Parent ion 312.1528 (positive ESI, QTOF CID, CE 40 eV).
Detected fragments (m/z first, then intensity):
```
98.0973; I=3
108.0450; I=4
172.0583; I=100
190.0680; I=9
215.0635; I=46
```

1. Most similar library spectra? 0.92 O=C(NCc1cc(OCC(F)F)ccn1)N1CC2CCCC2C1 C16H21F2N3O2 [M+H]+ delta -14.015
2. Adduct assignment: [M+H]+
3. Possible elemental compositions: C8H19F2N9S (+1.0 ppm), C16H23FNO2P (+1.5 ppm), C15H19F2N3O2 (+3.2 ppm), C14H21N3O5 (-8.3 ppm), C20H19F2N (-9.7 ppm); 28 CHNOPSFCl formulas within 10 ppm
4. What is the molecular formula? C15H19F2N3O2
5. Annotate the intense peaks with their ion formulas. 215.0635 C9H9F2N2O2+, 172.0583 C8H8F2NO+, 98.0973 C6H12N+
6. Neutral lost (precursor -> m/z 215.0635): C6H11N
7. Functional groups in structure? urea; pyridine
8. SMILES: C=C1CCN(C(=O)NCc2cc(OCC(F)F)ccn2)CC1
